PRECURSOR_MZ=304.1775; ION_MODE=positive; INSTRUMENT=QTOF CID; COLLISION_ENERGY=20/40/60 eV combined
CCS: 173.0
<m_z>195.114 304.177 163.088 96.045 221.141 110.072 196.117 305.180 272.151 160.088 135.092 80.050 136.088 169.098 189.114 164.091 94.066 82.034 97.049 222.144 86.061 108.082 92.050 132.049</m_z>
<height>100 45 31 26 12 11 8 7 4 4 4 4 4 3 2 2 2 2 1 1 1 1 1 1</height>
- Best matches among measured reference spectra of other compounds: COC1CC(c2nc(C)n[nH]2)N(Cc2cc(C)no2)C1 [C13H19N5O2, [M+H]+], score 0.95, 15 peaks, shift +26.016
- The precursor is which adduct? [M+H]+
- Determine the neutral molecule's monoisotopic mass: 303.1695
- Molecular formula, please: C15H21N5O2
- Ring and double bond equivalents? 8
- Which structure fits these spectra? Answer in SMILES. COC1CC(c2nc(C3CC3)n[nH]2)N(Cc2cc(C)no2)C1
